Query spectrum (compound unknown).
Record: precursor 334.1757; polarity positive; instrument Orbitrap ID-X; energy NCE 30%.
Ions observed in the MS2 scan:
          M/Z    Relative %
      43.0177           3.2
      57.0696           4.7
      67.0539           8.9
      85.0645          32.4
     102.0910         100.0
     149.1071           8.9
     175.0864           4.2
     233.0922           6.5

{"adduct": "[M+H]+", "neutral_mass": "333.1689", "precursor_ion": "C17H24N3O4+", "diagnostic_ions": "57.0696 = butyl cation", "formula": "C17H23N3O4", "rdbe": "8", "groups": "methoxy; urea; carbamate; benzene ring", "smiles": "COC(=O)N1CCc2ccc(NC(=O)NC3CCOCC3)cc2C1"}
